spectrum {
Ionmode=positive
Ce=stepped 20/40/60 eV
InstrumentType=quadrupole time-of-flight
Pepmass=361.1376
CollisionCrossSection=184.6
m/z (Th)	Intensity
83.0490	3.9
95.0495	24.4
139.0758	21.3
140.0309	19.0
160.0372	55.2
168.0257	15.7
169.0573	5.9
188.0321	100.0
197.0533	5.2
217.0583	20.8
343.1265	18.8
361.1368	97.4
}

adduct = [M+H]+
neutral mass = 360.1297
precursor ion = C16H20F3N2O4+
fragments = 217.0583 C9H8F3N2O+, 188.0321 C8H5F3NO+, 160.0372 C7H5F3N+, 139.0758 C8H11O2+, 95.0495 C6H7O+
formula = C16H19F3N2O4
rdbe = 7
groups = carboxylic acid; amide; pyridine; trifluoromethyl
name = 3-{[2-methyl-6-(trifluoromethyl)pyridin-3-yl]formamido}-2-(oxan-4-yl)propanoic acid
smiles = Cc1nc(C(F)(F)F)ccc1C(=O)NCC(C(=O)O)C1CCOCC1
